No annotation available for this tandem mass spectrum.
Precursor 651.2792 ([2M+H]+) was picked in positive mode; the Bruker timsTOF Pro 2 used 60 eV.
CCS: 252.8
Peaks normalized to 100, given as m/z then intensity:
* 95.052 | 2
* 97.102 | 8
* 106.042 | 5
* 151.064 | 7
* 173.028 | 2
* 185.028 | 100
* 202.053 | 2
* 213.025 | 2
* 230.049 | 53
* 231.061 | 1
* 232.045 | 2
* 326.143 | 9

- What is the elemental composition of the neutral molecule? C16H23NO4S
- Predicted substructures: amide; sulfone; benzene ring
- Structure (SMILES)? CS(=O)(=O)c1ccc(OCC(=O)NC2CCCCCC2)cc1
